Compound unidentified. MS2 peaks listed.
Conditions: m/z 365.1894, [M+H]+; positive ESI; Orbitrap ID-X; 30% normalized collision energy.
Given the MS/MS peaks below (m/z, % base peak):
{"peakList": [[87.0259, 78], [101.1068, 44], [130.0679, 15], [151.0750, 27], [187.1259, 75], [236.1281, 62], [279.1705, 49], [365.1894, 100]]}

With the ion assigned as [M+H]+, the free molecule has mass 365.1894 - 1.0073 = 364.1821.
Mass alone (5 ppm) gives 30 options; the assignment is C19H28N2O3S, error +0.2 ppm, RDBE 7.
Interpretation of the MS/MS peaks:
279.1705 C15H23N2O3+, loss of C4H6S
236.1281 C13H18NO3+, loss of C6H11NS
187.1259 C9H19N2S+, loss of C10H10O3
151.0750 C9H11O2+, loss of C10H18N2OS
130.0679 C6H12NS+, loss of C13H17NO3
101.1068 C5H13N2+, loss of C14H16O3S
87.0259 C4H7S+, loss of C15H22N2O3
Give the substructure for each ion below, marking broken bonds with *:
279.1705 *N1CCCN(C(=O)Cc2ccc(OC)c(OC)c2)CC1
187.1259 *N1CCCN(C2CCSC2)CC1
151.0750 *Cc1ccc(OC)c(OC)c1
101.1068 *N1CCCN(*)CC1
Structure: COc1ccc(CC(=O)N2CCCN(C3CCSC3)CC2)cc1OC (C19H28N2O3S).
